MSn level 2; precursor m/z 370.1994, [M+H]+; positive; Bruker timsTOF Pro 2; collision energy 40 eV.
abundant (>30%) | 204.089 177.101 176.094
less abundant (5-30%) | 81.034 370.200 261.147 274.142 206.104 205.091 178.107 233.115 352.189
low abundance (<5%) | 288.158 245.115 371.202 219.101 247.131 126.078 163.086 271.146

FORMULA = C18H23N7O2
GROUPS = amide, tertiary amine, aniline nitrogen, piperazine, furan, pyrimidine
SMILES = Cc1nc2nc(N)nn2c(C)c1CC(=O)N1CCN(Cc2ccco2)CC1
